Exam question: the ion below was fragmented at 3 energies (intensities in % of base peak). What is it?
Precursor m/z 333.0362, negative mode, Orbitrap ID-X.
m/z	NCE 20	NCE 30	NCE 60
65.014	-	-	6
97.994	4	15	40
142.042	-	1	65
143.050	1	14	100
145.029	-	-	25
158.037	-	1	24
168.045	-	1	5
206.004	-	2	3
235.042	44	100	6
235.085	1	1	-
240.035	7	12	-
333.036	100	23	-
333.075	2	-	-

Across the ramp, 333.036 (C15H13N2O3S2-) is the base peak at the low end and 143.050 (C10H7O-) at the high end.
ADDUCT	[M-H]-
FORMULA	C15H14N2O3S2
NAME	4-ethoxy-N-(1,3-thiazol-2-yl)-1-naphthalenesulfonamide
SMILES	CCOc1ccc(S(=O)(=O)Nc2nccs2)c2ccccc12
